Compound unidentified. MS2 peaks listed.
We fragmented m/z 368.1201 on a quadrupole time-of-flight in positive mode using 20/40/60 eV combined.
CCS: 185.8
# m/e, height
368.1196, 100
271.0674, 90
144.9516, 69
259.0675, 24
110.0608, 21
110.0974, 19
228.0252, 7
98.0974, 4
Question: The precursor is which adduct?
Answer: [M+H]+
Question: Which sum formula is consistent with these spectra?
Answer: C17H22ClN3O2S
Question: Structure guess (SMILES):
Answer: Cc1nc(CN2CCC(CNC(=O)c3sccc3Cl)CC2)oc1C
